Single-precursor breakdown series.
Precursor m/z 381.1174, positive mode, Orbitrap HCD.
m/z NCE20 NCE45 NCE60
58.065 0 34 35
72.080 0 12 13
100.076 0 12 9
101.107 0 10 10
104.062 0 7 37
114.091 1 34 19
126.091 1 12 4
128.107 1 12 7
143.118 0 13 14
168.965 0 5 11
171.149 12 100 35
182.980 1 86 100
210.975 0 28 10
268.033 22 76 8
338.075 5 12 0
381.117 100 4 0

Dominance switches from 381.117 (C18H26BrN2O2+) to 182.980 (C8H8Br+) across the collision energy range.
{"adduct": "[M+H]+", "fragments": "338.075 C16H21BrNO2+, 268.033 C12H15BrNO+, 210.975 C9H8BrO+, 182.980 C8H8Br+, 171.149 C9H19N2O+, 168.965 C7H6Br+, 143.118 C7H15N2O+, 128.107 C7H14NO+", "formula": "C18H25BrN2O2", "smiles": "O=C(CCc1ccccc1Br)N1CCCN(C2CCOC2)CC1"}
